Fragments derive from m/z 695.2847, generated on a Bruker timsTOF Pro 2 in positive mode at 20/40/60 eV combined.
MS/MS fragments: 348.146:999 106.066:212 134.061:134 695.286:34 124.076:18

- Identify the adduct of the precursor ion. [2M+H]+
- Neutral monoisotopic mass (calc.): 347.1382
- Give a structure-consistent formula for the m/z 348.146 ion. C19H18N5O2+
- Best-fit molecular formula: C19H17N5O2
- Unsaturation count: 14
- Putative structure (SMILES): Cc1ccc(-c2nc(-c3cccc(-n4c(C)c[nH]c4=O)c3)no2)nc1C
- Substance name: 1-{3-[5-(5,6-dimethylpyridin-2-yl)-1,2,4-oxadiazol-3-yl]phenyl}-5-methyl-2,3-dihydro-1H-imidazol-2-one
